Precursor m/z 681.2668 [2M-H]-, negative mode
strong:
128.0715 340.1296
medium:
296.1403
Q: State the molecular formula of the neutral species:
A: C18H19N3O4
Q: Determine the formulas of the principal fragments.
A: 340.1296 C18H18N3O4-; 296.1403 C17H18N3O2-; 128.0715 C6H10NO2-
Q: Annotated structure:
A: O=C(O)C1CCN(C(=O)Nc2ccnc(Oc3ccccc3)c2)CC1
Q: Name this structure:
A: 1-[(2-phenoxypyridin-4-yl)carbamoyl]piperidine-4-carboxylic acid
Q: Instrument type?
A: Bruker timsTOF Pro 2
Q: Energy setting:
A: stepped 20/40/60 eV
Q: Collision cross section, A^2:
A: 258.3
